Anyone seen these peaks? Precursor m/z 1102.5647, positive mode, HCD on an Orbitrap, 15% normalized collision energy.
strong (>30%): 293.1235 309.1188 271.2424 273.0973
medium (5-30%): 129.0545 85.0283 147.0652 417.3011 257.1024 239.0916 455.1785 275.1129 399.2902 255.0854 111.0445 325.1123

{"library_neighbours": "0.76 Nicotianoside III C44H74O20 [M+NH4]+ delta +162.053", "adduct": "[M+NH4]+", "neutral_mass": "1084.5302", "formula": "C50H84O25", "fragments": "309.1188 C12H21O9+, 293.1235 C12H21O8+, 275.1129 C12H19O7+, 273.0973 C12H17O7+, 147.0652 C6H11O4+, 129.0545 C6H9O3+, 111.0445 C6H7O2+, 85.0283 C4H5O2+", "rdbe": "9", "class": "Terpene glycosides", "np_class": "Terpenoids; Sesquiterpenoids", "smiles": "C=CC(C)(CCC=C(C)CCC=C(C)CCC=C(C)COC1OC(C)C(O)C(OC2OC(COC3OC(C)C(O)C(O)C3O)C(O)C(O)C2O)C1O)OC1OC(CO)C(O)C(O)C1OC1OC(CO)C(O)C(O)C1O", "name": "Capsianoside ii", "main_family": "Solanaceae"}
